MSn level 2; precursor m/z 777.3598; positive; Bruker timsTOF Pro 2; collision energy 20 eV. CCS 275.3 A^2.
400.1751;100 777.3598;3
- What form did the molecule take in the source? [2M+Na]+
- Elemental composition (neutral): C21H23N5O2
- Write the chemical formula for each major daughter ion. 400.1751 C21H23N5NaO2+
